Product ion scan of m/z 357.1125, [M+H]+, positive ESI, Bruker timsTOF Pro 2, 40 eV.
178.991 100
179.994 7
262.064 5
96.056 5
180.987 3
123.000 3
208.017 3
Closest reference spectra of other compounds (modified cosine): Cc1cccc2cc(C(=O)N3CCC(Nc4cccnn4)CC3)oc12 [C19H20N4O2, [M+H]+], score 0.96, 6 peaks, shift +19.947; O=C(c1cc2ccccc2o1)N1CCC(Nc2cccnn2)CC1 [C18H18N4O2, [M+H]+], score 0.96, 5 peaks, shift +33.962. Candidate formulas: C14H10F2N10 (-1.6 ppm), C18H17ClN4O2 (+3.4 ppm), C21H15F3O2 (+7.9 ppm), C11H13F5N6O2 (+9.0 ppm), C13H19F3N2O4S (+9.7 ppm); 106 CHNOPSFCl formulas within 10 ppm. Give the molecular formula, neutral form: C18H17ClN4O2. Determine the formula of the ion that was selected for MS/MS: C18H18ClN4O2+. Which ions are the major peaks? 262.064 C14H13ClNO2+, 178.991 C9H4ClO2+, 96.056 C4H6N3+. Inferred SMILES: O=C(c1cc2cc(Cl)ccc2o1)N1CCC(Nc2cccnn2)CC1.
